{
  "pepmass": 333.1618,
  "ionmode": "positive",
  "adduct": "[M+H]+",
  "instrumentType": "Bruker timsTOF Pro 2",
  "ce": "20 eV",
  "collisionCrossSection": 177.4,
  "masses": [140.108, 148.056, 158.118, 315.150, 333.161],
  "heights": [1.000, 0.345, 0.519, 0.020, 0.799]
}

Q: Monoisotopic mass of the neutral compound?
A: 332.1536
Q: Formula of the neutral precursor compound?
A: C18H21FN2O3
Q: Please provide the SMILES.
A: c1[nH]c2cc(F)ccc2c1CC(=O)N1CCCCC1CCC(=O)O
Q: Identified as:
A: 3-{1-[2-(6-fluoro-1H-indol-3-yl)acetyl]piperidin-2-yl}propanoic acid
